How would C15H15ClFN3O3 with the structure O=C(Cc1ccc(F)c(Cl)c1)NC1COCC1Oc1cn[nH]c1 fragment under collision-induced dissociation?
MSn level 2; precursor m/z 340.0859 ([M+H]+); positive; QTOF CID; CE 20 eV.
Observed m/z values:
98.061 2% C5H8NO+
107.061 3%
126.067 5%
135.056 19% C7H7N2O+
143.007 10% C7H5ClF+
143.081 2% C6H11N2O2+
152.082 6% C7H10N3O+
153.066 10% C7H9N2O2+
170.093 70%
188.028 7% C8H8ClFNO+
322.076 18% C15H14ClFN3O2+
340.087 100% C15H16ClFN3O3+
Ion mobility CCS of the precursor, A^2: 168.5
